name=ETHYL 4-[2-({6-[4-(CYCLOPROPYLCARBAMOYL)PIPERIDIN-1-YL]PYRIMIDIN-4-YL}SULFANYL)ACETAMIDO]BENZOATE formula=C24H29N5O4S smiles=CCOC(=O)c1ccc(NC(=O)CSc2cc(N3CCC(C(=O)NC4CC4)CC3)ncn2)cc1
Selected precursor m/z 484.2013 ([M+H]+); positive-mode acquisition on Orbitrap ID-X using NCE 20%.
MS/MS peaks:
319.1220(1.00),385.1404(0.14),403.1496(0.04),
421.1608(0.10),484.2005(0.46)
